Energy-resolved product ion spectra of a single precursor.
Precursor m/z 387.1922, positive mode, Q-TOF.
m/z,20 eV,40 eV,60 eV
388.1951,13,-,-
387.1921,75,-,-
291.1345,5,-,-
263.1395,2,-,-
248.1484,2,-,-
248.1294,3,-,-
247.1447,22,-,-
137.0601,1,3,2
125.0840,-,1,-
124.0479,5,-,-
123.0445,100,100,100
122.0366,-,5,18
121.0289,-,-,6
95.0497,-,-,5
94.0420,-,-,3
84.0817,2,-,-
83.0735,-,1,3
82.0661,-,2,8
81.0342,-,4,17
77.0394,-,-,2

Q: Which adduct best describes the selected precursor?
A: [M+H]+
Q: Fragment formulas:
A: 247.1447 C14H19N2O2+; 123.0445 C7H7O2+; 122.0366 C7H6O2+; 81.0342 C5H5O+
Q: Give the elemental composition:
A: C21H26N2O5
Q: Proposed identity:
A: N-{1-[2-(2-methoxyphenoxy)acetyl]piperidin-4-yl}-2,5-dimethylfuran-3-carboxamide
Q: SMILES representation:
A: COc1ccccc1OCC(=O)N1CCC(NC(=O)c2cc(C)oc2C)CC1
